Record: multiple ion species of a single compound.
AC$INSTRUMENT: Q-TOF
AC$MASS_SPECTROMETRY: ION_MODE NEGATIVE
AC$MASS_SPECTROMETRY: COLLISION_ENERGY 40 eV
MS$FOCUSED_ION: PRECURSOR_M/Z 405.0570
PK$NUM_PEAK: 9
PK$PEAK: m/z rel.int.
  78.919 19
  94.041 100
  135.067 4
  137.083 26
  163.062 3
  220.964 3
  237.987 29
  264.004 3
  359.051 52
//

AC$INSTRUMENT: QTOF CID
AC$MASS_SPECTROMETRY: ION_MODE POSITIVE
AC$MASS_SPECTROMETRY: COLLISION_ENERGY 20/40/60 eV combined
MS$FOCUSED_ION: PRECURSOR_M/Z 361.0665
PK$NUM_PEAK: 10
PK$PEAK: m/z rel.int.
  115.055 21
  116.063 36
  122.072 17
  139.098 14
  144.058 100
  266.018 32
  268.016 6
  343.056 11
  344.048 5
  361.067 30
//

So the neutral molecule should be 360.0588 from 405.0570 as [M+HCOO]-, 360.0592 from 361.0665 as [M+H]+.
Formula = C16H17BrN4O
Fragments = from the [M+HCOO]- precursor, 359.051 C16H16BrN4O-; 237.987 C10H9BrNO-; 137.083 C6H9N4-; 94.041 C4H4N3-; 78.919 Br-
Smiles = O=C(NCCNc1cnccn1)C1CC1c1ccc(Br)cc1
